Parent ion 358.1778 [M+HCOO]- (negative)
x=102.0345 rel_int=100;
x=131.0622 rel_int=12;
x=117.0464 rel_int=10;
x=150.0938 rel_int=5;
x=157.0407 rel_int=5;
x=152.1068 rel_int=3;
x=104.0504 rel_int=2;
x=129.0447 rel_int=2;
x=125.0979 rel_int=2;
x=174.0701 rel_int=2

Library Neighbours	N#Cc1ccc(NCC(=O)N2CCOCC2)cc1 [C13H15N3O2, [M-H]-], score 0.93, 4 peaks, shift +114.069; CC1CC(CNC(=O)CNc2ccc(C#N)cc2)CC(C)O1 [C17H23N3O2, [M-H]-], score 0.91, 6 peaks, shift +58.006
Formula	C18H23N3O2
Groups	amide; alcohol; aniline nitrogen; nitrile; benzene ring; pyrrolidine
Smiles	N#Cc1ccc(NCC(=O)N2CCC(O)C23CCCCC3)cc1
Instrument	Bruker timsTOF Pro 2
Collision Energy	60 eV
Ccs	186.2
